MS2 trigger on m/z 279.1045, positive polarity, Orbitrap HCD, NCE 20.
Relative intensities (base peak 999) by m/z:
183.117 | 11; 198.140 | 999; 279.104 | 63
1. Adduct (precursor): [M+H]+
2. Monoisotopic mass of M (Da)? 278.0977
3. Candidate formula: C15H18O3S
4. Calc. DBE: 7
5. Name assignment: Gualenic acid
6. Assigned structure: c1c(C)c2cc(C(C)C)ccc(C)c-2c1S(=O)(=O)O
